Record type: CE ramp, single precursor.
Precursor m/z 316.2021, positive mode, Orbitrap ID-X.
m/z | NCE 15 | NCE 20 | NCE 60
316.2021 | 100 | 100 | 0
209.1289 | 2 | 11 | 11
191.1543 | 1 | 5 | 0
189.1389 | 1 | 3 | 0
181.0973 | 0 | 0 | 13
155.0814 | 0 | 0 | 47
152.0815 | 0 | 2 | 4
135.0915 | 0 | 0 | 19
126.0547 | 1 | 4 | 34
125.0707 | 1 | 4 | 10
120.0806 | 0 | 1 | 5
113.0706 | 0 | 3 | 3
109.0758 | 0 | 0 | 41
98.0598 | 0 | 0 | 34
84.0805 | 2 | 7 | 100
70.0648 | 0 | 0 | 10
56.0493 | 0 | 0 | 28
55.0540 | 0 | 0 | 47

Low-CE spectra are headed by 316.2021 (C18H26N3O2+); high-CE spectra are headed by 84.0805 (C5H10N+).
Selected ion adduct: [M+H]+
MS2 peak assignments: 209.1289 C11H17N2O2+; 181.0973 C9H13N2O2+; 155.0814 C7H11N2O2+; 135.0915 C8H11N2+; 126.0547 C6H8NO2+; 125.0707 C6H9N2O+; 109.0758 C6H9N2+; 98.0598 C5H8NO+
Top-ranked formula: C18H25N3O2
Canonical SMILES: CN(c1ccccc1)C1CCN(C(=O)C2CCNC(=O)C2)CC1
